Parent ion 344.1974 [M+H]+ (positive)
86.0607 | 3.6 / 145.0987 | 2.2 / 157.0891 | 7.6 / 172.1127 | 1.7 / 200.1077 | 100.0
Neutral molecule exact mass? 343.1896. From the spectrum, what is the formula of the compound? C19H25N3O3. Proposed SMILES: CC(C)(C)c1ccc2[nH]c(C(=O)N3CCOCC3CC(N)=O)cc2c1. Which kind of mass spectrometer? Bruker timsTOF Pro 2. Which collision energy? 40 eV. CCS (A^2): 192.3.
